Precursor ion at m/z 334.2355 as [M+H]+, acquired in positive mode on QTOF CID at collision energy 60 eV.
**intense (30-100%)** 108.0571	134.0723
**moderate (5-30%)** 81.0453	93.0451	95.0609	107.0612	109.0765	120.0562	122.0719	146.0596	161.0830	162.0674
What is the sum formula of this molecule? C16H27N7O. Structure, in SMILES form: Cc1c(C(=O)NC(CC(C)C)CN(C)C)nnn1-c1ccn(C)n1.
